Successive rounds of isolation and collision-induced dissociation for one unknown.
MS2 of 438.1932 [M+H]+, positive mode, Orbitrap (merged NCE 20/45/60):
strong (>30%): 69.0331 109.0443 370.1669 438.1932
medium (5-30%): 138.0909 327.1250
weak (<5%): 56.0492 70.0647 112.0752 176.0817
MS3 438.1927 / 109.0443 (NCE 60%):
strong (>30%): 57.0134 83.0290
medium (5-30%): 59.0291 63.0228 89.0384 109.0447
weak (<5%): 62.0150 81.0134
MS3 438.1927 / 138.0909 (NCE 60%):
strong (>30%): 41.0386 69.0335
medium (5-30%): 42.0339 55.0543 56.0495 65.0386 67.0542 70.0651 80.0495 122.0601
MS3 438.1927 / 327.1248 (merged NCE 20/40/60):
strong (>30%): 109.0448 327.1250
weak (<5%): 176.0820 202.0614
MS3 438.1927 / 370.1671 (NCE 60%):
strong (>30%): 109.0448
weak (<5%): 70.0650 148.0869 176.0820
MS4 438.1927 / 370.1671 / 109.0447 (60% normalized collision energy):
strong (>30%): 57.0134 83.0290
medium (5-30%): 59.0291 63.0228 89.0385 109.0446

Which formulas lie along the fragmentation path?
C23H25FN5O3+, minus C16H19N5O3 gives C7H6F+
C23H25FN5O3+, minus C15H13FN4O2 gives C8H12NO+
C23H25FN5O3+, minus C6H9NO gives C17H16FN4O2+
C23H25FN5O3+, minus C4H4O gives C19H21FN5O2+, minus C12H15N5O2 gives C7H6F+
Determine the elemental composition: C23H24FN5O3. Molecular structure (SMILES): n1(C)c(=O)n(Cc2ccccc2F)c(=O)c2c(N3CCN(C(=O)C4CC4)CC3)ccnc21.
